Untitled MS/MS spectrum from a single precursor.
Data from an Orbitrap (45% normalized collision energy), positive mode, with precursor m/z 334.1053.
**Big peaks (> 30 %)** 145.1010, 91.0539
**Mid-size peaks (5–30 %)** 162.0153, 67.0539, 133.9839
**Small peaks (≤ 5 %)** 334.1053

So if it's [M+H]+, the molecule itself is 334.1053 - 1.0073 = 333.0980 Da.
Mass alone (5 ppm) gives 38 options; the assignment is C16H19N3OS2, error +3.2 ppm, RDBE 9.
Major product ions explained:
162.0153 C4H8N3S2+, loss of C12H12O
145.1010 C11H13+, loss of C5H7N3OS2
133.9839 C2H4N3S2+, loss of C14H16O
91.0539 C7H7+, loss of C9H13N3OS2
67.0539 C5H7+, loss of C11H13N3OS2
Assign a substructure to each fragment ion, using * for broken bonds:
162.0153 *Nc1nnc(SCC)s1
145.1010 *C1(c2ccccc2)CCCC1
133.9839 *Nc1nnc(S*)s1
67.0539 *C1(*)CCCC1
Result: N-[5-(ethylsulfanyl)-1,3,4-thiadiazol-2-yl]-1-phenylcyclopentanecarboxamide | C16H19N3OS2 | CCSc1nnc(NC(=O)C2(c3ccccc3)CCCC2)s1
